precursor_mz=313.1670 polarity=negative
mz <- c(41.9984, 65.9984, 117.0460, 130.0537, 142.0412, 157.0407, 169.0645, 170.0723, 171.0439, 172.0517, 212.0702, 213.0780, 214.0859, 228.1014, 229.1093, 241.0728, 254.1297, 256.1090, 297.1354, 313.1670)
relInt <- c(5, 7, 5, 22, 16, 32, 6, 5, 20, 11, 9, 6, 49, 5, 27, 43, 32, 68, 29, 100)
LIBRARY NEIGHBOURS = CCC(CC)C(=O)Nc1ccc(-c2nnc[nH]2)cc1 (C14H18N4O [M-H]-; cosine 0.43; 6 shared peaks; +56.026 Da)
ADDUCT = [M-H]-
FORMULA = C17H22N4O2
PRECURSOR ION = C17H21N4O2-
DIAGNOSTIC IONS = 41.9984 = cyanate
SMILES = COc1cc(Nc2ccc(NC(=O)CC(C)C)cc2)nc(C)n1
INSTRUMENT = Orbitrap ID-X, MSn scans merged into one pseudo-MS2
COLLISION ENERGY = NCE 20/40/45/60 merged
